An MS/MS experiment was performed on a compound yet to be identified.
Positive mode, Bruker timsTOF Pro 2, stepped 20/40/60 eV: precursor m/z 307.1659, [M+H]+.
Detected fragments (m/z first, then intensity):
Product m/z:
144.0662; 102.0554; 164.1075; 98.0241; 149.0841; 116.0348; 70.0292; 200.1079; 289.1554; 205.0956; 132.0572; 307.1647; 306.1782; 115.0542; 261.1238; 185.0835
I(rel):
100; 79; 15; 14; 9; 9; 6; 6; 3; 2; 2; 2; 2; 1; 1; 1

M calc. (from [M+H]+): 307.1659 - 1.0073 = 306.1586 Da
With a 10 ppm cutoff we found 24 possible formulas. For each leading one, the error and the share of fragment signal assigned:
C13H23FN2O5 -1.6 ppm, 86%
C16H22N2O4 +2.2 ppm, 98%
C10H23N6O3P +5.5 ppm, 97%
C9H19FN8O3 +7.2 ppm, 98%
C13H26N2O4S -8.8 ppm, 83%
Result: C16H22N2O4 (+2.2 ppm, RDBE 7). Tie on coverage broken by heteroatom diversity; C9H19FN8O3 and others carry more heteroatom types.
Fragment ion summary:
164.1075 C10H14NO+, loss of C6H9NO3
149.0841 C9H11NO+, loss of C7H12NO3
144.0662 C6H10NO3+, loss of C10H13NO
102.0554 C4H8NO2+, loss of C12H15NO2
98.0241 C4H4NO2+, loss of C12H19NO2
Proposed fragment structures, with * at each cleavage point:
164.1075 *Nc1c(OC)ccc2c1CCC2
149.0841 *Nc1c(O*)ccc2c1CCC2
144.0662 *C(=O)CCNC(=O)OCC
102.0554 *CNC(=O)OCC
Formula C16H22N2O4 - structure c1cc(OC)c(NC(=O)CCNC(=O)OCC)c2c1CCC2.
Closely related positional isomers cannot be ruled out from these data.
